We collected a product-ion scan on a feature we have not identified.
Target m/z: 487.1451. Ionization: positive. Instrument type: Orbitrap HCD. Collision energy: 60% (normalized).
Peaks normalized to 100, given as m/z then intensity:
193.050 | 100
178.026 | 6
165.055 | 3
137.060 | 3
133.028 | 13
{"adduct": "[M+H]+", "formula": "C21H26O13", "np_class": "Shikimates and Phenylpropanoids; Coumarins; Simple coumarins", "groups": "alcohol; methoxy; glycoside; benzene ring", "smiles": "COc1cc2ccc(=O)oc2cc1OC1OC(COC2OCC(O)C(O)C2O)C(O)C(O)C1O", "name": "Fabiatrin"}
